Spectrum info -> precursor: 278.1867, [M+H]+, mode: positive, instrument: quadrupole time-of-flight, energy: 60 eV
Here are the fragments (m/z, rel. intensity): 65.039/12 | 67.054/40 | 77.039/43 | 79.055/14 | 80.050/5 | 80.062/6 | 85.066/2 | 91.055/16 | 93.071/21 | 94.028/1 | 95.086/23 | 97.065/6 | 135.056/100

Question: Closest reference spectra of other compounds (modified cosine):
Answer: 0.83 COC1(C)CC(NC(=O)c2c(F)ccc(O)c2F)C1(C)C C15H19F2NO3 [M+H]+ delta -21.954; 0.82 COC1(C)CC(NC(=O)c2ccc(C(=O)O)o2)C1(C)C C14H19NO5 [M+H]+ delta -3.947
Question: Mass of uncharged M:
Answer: 277.1790
Question: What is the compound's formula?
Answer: C15H23N3O2
Question: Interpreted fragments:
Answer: 135.056 C7H7N2O+; 95.086 C7H11+; 67.054 C5H7+
Question: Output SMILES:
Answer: COC1(C)CC(NC(=O)c2n[nH]c3c2CCC3)C1(C)C
